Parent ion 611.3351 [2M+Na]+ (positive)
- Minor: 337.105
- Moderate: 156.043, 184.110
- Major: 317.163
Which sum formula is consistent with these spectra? C19H22N2O
Label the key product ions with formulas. 317.163 C19H22N2NaO+; 184.110 C11H15NNa+; 156.043 C8H7NNaO+
Canonical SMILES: Cc1ccccc1CN(C(=O)c1[nH]ccc1C1CC1)C1CC1
Instrument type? Bruker timsTOF Pro 2
Collision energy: 40 eV
Collision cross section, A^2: 292.3
